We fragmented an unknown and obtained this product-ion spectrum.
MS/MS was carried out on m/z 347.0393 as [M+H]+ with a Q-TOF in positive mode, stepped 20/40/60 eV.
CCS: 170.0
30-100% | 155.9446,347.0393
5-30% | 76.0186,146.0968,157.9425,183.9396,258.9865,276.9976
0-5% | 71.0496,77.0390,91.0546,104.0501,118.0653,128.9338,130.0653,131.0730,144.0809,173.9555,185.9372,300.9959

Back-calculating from [M+H]+, 347.0393 - 1.0073 yields a neutral mass of 346.0320 Da.
The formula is C16H15BrN2O2 (+1.0 ppm, RDBE 10).
MS2 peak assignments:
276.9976 C12H10BrN2O+, loss of C4H6O
258.9865 C12H8BrN2+, loss of C4H8O2
183.9396 C6H3BrNO+, loss of C10H13NO
155.9446 C5H3BrN+, loss of C11H13NO2
146.0968 C10H12N+, loss of C6H4BrNO2
118.0653 C8H8N+, loss of C8H8BrNO2
76.0186 C5H2N+, loss of C11H14BrNO2
Substructures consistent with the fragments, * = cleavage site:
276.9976 *N(C(=O)c1ccc(Br)cn1)c1ccccc1
183.9396 *C(=O)c1ccc(Br)cn1
155.9446 *c1ccc(Br)cn1
76.0186 *c1ccc(*)nc1
Matched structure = 5-bromo-N-(oxolan-3-yl)-N-phenylpyridine-2-carboxamide, C16H15BrN2O2, c1cccc(N(C(=O)c2ccc(Br)cn2)C2CCOC2)c1
